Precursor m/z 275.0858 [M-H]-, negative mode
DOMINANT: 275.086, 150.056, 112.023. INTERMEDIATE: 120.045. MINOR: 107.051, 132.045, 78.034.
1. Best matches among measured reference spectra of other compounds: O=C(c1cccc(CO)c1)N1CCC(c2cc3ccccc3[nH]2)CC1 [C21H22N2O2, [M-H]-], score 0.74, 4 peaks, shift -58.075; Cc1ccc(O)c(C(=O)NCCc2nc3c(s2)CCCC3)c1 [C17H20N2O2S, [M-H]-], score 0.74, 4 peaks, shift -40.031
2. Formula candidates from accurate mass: C14H16N2O2S (-0.6 ppm), C14H13F5 (-2.4 ppm), C9H17ClN6S (+2.5 ppm), C11H14F2N2O4 (+3.3 ppm), C11H17FN2O3S (-4.8 ppm); 37 CHNOPSFCl formulas within 10 ppm
3. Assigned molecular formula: C14H16N2O2S
4. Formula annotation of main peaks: 150.056 C8H8NO2-, 120.045 C7H6NO-, 112.023 C5H6NS-
5. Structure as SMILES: Cc1nc(CNC(=O)c2cccc(CO)c2)sc1C
6. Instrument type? Bruker timsTOF Pro 2
7. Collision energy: 20 eV
8. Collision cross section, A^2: 172.0
